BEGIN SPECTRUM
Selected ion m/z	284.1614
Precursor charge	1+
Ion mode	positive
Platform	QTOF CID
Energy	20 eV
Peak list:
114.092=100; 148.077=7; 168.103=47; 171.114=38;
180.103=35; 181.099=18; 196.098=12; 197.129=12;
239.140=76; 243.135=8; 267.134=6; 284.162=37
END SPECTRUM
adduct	[M+H]+
neutral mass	283.1532
formula	C13H21N3O4
fragments	239.140 C12H19N2O3+, 168.103 C9H14NO2+, 114.092 C6H12NO+
groups	amide; methoxy; pyrrolidine
name	1-(1-acetylazetidine-3-carbonyl)-2-(methoxymethyl)pyrrolidine-2-carboxamide
smiles	C(C)(=O)N1CC(C(=O)N2CCCC2(COC)C(N)=O)C1
